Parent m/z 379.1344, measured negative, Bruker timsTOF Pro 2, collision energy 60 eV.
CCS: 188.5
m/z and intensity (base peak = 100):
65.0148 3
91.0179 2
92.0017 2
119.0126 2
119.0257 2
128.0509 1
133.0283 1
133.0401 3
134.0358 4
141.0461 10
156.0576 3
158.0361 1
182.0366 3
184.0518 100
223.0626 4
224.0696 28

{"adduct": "[M-H]-", "precursor_ion": "C19H19N6OS-", "formula": "C19H20N6OS", "rdbe": "13", "smiles": "CC(C)c1cnc(SCc2nc3c(cnn3-c3ccccc3)c(=O)[nH]2)n1C"}
